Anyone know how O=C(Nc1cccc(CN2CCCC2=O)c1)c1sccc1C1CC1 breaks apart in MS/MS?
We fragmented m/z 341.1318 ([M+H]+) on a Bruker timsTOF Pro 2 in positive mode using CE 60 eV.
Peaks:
mz:77.0386 int:0.58 [C6H5+]
mz:79.0543 int:0.53 [C6H7+]
mz:91.0543 int:0.61 [C7H7+]
mz:97.0106 int:0.26 [C5H5S+]
mz:104.0498 int:0.26 [C7H6N+]
mz:106.0653 int:0.17 [C7H8N+]
mz:121.0107 int:0.17 [C7H5S+]
mz:123.0266 int:1.00 [C7H7S+]
mz:130.0648 int:0.15 [C9H8N+]
mz:132.0447 int:0.95 [C8H6NO+]
mz:154.0649 int:0.15 [C11H8N+]
mz:223.0440 int:0.15 [C14H9NS+]
